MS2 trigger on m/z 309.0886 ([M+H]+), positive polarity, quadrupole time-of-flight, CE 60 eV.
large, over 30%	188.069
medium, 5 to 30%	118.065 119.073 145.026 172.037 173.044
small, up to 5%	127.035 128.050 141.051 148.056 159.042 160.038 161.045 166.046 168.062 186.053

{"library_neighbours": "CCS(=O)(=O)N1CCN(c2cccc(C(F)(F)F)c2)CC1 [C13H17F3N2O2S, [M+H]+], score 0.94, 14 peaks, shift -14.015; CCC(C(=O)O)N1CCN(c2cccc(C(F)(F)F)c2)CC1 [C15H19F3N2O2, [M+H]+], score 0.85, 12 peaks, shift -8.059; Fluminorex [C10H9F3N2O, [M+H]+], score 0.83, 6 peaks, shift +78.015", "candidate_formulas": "C20H11F3 (+0.1 ppm), C7H19ClFN4O4P (-1.1 ppm), C12H15F3N2O2S (+2.2 ppm), C13H14FN4O2P (-8.2 ppm); 62 CHNOPSFCl formulas within 10 ppm", "formula": "C12H15F3N2O2S", "fragments": "188.069 C9H9F3N+; 172.037 C8H5F3N+; 168.062 C9H8F2N+; 148.056 C9H7FN+; 145.026 C7H4F3+; 127.035 C7H5F2+; 119.073 C8H9N+; 118.065 C8H8N+", "smiles": "FC(F)(F)c1cccc(N2CCN(S(C)(=O)=O)CC2)c1"}
